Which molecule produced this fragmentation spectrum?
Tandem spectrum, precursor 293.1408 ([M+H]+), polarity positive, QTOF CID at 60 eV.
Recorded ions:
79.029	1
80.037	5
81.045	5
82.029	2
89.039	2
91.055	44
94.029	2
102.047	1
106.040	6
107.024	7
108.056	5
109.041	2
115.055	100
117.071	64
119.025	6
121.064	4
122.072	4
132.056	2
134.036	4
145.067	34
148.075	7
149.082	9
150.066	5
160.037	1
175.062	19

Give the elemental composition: C17H16N4O. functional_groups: amide, benzene ring, pyridine. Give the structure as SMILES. Cc1nc2ccc(NC(=O)c3ccc4c(c3)CCC4)cn2n1.
